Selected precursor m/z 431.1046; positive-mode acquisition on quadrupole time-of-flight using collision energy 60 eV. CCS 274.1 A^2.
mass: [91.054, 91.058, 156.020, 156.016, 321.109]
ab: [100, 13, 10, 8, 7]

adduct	[M+Na]+
candidate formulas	C22H18ClFN4O (+0.2 ppm), C19H24N2O4S2 (-5.8 ppm), C16H31Cl2FO2S2 (+6.7 ppm), C19H22Cl2N4O2 (+8.3 ppm); 212 CHNOPSFCl formulas within 10 ppm
formula	C19H24N2O4S2
fragments	91.054 C7H7+
name	1,4-bis(4-methylbenzenesulfonyl)-1,4-diazepane
smiles	Cc1ccc(S(=O)(=O)N2CCCN(S(=O)(=O)c3ccc(C)cc3)CC2)cc1
